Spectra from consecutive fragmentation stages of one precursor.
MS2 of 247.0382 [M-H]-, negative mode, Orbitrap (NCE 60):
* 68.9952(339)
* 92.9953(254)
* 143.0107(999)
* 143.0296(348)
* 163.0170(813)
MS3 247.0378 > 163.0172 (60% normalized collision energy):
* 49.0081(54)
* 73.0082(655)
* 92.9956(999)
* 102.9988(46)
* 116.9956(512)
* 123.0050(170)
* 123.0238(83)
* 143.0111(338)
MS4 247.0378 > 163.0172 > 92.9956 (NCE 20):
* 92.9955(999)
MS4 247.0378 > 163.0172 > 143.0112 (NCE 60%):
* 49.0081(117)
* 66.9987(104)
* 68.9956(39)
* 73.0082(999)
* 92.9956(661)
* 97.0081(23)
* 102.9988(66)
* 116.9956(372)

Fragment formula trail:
C11H7F4O2- -(C4H4O2)-> C7H3F4- -(FH)-> C7H2F3-
Formula	C11H8F4O2
Smiles	O=C(O)C1(c2cc(F)cc(C(F)(F)F)c2)CC1
